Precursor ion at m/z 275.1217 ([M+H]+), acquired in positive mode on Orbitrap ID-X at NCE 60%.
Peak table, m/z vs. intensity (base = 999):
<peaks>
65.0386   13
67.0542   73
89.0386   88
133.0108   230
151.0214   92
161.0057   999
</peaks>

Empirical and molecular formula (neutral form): C15H18N2OS. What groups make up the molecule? amide, primary amine, benzene ring, thiophene. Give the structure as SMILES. c12ccccc1sc(C(=O)N(C)C(CN)C1CC1)c2.
